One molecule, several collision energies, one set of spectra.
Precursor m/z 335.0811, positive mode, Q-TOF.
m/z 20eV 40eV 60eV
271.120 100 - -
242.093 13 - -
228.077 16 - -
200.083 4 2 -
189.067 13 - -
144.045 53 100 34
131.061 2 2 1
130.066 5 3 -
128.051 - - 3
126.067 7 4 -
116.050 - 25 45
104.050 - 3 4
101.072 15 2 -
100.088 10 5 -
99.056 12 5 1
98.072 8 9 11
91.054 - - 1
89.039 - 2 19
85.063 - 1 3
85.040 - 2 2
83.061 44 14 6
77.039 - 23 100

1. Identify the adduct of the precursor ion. [M+H]+
2. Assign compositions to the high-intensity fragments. 228.077 C12H10N3O2+, 144.045 C9H6NO+, 116.050 C8H6N+, 77.039 C6H5+
3. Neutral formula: C14H14N4O4S
4. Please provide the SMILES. CN(C)S(=O)(=O)Cc1noc(-c2cc(-c3ccccc3)no2)n1
